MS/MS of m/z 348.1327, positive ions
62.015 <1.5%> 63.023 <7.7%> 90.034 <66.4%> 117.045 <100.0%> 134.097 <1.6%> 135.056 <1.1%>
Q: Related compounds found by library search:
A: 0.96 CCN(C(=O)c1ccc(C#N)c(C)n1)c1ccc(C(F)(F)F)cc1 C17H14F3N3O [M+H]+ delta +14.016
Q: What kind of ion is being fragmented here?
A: [M+H]+
Q: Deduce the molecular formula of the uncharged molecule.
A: C18H16F3N3O
Q: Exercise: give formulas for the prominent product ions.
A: 117.045 C7H5N2+, 90.034 C6H4N+
Q: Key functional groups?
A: amide, nitrile, benzene ring, pyridine, trifluoromethyl
Q: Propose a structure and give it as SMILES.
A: FC(F)(F)CN(C(=O)c1ccc(C#N)c(C)n1)c1cccc(C)c1C
Q: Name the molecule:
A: 5-cyano-N-(2,3-dimethylphenyl)-6-methyl-N-(2,2,2-trifluoroethyl)pyridine-2-carboxamide
Q: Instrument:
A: Bruker timsTOF Pro 2
Q: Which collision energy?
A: 60 eV
Q: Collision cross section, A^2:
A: 178.2
